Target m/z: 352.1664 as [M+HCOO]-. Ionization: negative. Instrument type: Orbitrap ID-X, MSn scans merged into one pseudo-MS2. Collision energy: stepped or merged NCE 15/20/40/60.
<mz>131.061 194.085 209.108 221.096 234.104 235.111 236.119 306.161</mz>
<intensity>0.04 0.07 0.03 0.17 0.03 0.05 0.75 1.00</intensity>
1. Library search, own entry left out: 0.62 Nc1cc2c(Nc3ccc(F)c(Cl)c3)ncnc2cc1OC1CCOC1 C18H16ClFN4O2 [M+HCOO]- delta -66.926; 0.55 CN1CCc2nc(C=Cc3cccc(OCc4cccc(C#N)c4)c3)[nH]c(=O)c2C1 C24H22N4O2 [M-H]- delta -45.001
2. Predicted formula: C19H21N3O
3. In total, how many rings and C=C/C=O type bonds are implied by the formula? 11
4. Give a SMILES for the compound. n1c(-c2ccc(C)c(NC(=O)CCC)c2)[nH]c2cc(C)ccc12
5. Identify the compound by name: N-[2-METHYL-5-(6-METHYL-1H-1,3-BENZODIAZOL-2-YL)PHENYL]BUTANAMIDE
